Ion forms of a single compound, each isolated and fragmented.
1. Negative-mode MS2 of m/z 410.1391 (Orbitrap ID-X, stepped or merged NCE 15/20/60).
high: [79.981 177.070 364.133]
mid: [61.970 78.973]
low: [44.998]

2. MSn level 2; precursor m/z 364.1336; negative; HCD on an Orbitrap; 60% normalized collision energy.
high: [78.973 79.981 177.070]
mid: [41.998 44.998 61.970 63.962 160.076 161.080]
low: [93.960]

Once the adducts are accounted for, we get 365.1409 from 410.1391 as [M+HCOO]-; 365.1409 from 364.1336 as [M-H]-.
Question: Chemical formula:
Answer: C17H23N3O4S
Question: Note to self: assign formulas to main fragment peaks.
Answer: from the [M-H]- precursor, 177.070 C6H13N2O2S-; 79.981 H2NO2S-; 78.973 HNO2S-; 61.970 NOS-; 41.998 CNO-
Question: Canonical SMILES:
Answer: Cc1oc2ccccc2c1CNC(=O)N1CCC(CS(N)(=O)=O)CC1
